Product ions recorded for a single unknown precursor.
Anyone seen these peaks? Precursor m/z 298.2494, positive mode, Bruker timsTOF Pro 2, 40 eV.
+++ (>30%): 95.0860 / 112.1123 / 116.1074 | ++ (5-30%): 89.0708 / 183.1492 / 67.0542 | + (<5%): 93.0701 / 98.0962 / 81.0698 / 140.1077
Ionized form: [M+H]+. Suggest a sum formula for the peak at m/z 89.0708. C3H9N2O+. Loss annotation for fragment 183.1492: C6H13NO. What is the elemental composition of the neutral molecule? C16H31N3O2. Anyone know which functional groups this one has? amide, secondary amine, tertiary amine, morpholine. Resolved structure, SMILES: CNCC(=O)NCC1(N2CCOC(C)(C)C2)CCCCC1. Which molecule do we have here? N-{[1-(2,2-dimethylmorpholin-4-yl)cyclohexyl]methyl}-2-(methylamino)acetamide.
